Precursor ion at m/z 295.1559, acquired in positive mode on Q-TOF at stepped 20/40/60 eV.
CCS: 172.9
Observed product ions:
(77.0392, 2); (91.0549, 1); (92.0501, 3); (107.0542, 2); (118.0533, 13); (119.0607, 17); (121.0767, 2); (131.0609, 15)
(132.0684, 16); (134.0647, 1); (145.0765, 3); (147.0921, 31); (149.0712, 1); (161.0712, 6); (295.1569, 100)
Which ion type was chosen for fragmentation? [M+H]+. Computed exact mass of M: 294.1481. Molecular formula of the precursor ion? C17H19N4O+. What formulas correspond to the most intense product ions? 147.0921 C9H11N2+; 132.0684 C8H8N2+; 119.0607 C7H7N2+. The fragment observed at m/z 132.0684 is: C8H8N2+. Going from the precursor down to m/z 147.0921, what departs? C8H8N2O. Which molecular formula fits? C17H18N4O. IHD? 11. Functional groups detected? aniline nitrogen; benzene ring; piperidine; pyrimidine. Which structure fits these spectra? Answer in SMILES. Cc1ccc2oc(N3CCC(c4ncccn4)CC3)nc2c1.
